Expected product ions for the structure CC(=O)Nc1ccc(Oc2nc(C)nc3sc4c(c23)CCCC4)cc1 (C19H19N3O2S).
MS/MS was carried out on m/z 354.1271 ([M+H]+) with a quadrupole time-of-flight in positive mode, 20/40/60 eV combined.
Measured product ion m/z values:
{65.0387, 6} "C5H5+"
{92.0497, 6} "C6H6N+"
{93.0335, 9} "C6H5O+"
{106.0654, 2} "C7H8N+"
{133.0766, 6}
{134.0605, 19} "C8H8NO+"
{175.0873, 83}
{180.0483, 4}
{354.1273, 100} "C19H20N3O2S+"
Ion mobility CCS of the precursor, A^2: 191.8
